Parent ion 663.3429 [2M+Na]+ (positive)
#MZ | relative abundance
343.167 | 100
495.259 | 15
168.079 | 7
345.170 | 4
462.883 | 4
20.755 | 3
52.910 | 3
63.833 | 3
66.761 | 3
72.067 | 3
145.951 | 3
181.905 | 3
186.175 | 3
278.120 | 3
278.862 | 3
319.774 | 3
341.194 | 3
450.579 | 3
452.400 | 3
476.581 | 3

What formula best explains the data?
C14H28N2O4S
Which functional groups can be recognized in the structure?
amide; sulfonamide; morpholine
Candidate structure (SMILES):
CNC(=O)C1CN(S(=O)(=O)CC(C(C)C)C(C)C)CCO1
Instrument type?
Bruker timsTOF Pro 2
Energy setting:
60 eV
Collision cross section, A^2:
242.5
